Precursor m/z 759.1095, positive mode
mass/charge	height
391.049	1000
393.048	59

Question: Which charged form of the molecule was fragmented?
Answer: [2M+Na]+
Question: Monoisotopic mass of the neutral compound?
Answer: 368.0598
Question: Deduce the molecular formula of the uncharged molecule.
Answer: C16H17ClN2O4S
Question: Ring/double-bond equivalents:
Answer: 9
Question: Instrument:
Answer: Bruker timsTOF Pro 2
Question: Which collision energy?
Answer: 20/40/60 eV combined
Question: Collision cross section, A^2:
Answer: 249.5
